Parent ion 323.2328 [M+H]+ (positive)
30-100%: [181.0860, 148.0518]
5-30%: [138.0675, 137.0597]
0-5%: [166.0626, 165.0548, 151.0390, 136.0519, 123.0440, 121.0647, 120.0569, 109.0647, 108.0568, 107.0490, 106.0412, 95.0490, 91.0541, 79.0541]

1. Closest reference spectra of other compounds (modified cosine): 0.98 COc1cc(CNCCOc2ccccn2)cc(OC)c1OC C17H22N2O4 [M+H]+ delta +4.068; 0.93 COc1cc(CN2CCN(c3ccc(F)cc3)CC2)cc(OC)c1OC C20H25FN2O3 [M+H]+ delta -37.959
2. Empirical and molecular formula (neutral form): C18H30N2O3
3. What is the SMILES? CCC(C)N1CCN(Cc2cc(OC)c(OC)c(OC)c2)CC1
4. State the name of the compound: 1-(butan-2-yl)-4-(3,4,5-trimethoxybenzyl)piperazine
5. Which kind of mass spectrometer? Orbitrap ID-X
6. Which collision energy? 60% (normalized)
